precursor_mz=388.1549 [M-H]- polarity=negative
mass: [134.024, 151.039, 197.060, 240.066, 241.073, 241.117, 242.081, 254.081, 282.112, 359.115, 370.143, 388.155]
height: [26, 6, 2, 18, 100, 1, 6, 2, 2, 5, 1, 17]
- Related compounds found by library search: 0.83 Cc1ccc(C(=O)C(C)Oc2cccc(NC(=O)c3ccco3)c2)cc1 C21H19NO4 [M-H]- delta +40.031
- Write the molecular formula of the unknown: C24H23NO4
- Predicted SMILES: CCC(Oc1cccc(NC(=O)c2cccc(OC)c2)c1)C(=O)c1ccccc1
- Instrument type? Orbitrap ID-X
- Energy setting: 30% (normalized)
